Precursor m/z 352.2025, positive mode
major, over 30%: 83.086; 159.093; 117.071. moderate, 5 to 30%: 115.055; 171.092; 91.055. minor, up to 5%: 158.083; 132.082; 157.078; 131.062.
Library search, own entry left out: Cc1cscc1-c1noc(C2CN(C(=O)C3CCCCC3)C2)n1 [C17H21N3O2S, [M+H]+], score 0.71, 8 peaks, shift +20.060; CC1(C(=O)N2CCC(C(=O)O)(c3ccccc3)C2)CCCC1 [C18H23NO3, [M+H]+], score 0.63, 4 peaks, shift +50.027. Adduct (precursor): [M+H]+. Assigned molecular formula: C21H25N3O2. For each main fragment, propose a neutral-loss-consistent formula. 171.092 C11H11N2+, 159.093 C10H11N2+, 117.071 C9H9+, 115.055 C9H7+, 83.086 C6H11+. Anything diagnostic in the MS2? 91.055 = benzyl/tropylium. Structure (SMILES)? O=C(C1CCCCC1)N1CC(c2nc(-c3ccc4c(c3)CCC4)no2)C1. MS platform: Bruker timsTOF Pro 2. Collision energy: 60 eV. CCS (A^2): 199.0.
